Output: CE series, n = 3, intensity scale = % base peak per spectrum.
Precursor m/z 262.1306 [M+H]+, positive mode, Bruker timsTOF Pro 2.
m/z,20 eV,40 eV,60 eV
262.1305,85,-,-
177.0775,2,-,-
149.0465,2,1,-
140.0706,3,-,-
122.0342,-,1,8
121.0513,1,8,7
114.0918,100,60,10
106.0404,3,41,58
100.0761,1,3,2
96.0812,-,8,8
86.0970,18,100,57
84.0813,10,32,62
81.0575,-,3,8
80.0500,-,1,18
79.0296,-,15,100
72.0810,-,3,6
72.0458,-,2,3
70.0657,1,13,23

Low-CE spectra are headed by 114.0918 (C6H12NO+); high-CE spectra are headed by 79.0296 (C4H3N2+).
Which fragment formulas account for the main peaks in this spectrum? 114.0918 C6H12NO+, 106.0404 C5H4N3+, 86.0970 C5H12N+, 84.0813 C5H10N+, 80.0500 C5H6N+, 79.0296 C4H3N2+, 70.0657 C4H8N+
Formula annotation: C12H15N5O2
Compound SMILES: n1oc(C2CN(C)CC(C)O2)nc1-c1ccncn1
